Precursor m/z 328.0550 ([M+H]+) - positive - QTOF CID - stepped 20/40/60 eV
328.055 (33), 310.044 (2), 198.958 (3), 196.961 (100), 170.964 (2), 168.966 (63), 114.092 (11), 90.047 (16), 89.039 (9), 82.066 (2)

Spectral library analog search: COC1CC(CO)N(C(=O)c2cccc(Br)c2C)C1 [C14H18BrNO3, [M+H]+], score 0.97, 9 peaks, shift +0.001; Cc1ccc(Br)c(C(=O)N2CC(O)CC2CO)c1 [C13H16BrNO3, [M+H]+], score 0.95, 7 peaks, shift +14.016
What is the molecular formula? C14H18BrNO3
Formula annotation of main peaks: 196.961 C8H6BrO+, 168.966 C7H6Br+, 114.092 C6H12NO+, 90.047 C7H6+, 89.039 C7H5+
Give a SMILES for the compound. COC1CC(CO)N(C(=O)c2cc(Br)ccc2C)C1
